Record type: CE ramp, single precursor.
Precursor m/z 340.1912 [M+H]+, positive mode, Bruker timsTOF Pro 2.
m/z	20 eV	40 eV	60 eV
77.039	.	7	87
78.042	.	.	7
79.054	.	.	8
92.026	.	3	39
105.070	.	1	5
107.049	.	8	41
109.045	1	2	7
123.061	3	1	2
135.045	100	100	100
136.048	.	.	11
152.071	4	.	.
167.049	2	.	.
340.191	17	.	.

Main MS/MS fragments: 135.045 C8H7O2+, 107.049 C7H7O+, 92.026 C6H4O+, 77.039 C6H5+. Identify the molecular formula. C21H25NO3. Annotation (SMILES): COc1ccc(C(=O)NCC2(c3ccccc3C)CCOCC2)cc1.
